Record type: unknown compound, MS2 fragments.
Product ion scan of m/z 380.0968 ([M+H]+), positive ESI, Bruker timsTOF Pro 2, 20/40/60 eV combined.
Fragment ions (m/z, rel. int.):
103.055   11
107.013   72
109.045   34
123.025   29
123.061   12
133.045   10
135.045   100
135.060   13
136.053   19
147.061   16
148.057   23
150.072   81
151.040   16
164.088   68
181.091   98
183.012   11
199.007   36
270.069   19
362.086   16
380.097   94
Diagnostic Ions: 109.045 = fluorobenzyl
Formula: C18H18FNO5S
Groups: sulfonamide, benzene ring, morpholine, aryl fluoride
Name: 4-(2,3-dihydro-1,4-benzodioxine-6-sulfonyl)-2-(4-fluorophenyl)morpholine
Smiles: C1COc2cc(S(=O)(=O)N3CCOC(c4ccc(F)cc4)C3)ccc2O1
